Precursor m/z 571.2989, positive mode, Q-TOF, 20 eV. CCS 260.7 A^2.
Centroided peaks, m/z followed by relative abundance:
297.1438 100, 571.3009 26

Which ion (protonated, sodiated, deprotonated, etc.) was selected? [2M+Na]+
Top-ranked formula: C13H18N6O
